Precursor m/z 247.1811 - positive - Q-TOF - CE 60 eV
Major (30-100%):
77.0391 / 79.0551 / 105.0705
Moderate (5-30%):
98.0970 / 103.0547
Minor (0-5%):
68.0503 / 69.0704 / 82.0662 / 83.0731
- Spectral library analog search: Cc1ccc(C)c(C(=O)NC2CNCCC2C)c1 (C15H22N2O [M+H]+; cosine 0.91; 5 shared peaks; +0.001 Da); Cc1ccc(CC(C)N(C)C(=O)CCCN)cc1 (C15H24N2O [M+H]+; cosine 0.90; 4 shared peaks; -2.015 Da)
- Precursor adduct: [M+H]+
- Assigned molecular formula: C15H22N2O
- Notes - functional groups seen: amide, secondary amine, benzene ring, piperidine
- Chemical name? 2-(3-methylphenyl)-N-(4-methylpiperidin-3-yl)acetamide
- Structure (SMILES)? Cc1cccc(CC(=O)NC2CNCCC2C)c1
